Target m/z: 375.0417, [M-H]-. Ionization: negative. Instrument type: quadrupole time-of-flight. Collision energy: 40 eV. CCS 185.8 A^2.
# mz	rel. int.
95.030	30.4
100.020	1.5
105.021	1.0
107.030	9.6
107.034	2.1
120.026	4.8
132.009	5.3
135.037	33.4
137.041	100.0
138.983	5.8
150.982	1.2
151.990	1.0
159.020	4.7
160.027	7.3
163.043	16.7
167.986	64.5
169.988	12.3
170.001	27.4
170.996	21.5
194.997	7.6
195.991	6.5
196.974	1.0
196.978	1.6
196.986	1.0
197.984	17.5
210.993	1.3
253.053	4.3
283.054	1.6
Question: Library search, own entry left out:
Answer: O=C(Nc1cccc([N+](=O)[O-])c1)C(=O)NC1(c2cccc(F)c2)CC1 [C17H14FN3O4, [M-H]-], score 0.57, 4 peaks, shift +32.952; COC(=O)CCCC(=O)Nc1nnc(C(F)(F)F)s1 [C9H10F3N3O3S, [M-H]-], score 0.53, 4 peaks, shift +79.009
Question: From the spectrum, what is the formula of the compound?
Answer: C15H10ClFN6O3
Question: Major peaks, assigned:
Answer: 194.997 C8H4ClN2O2-, 170.996 C6H4ClN2O2-, 167.986 C7H3ClNO2-, 163.043 C7H4FN4-, 95.030 C6H4F-
Question: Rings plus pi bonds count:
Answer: 13
Question: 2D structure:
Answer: O=C(Cn1nnc(-c2ccc(F)cc2)n1)Nc1ccc([N+](=O)[O-])cc1Cl
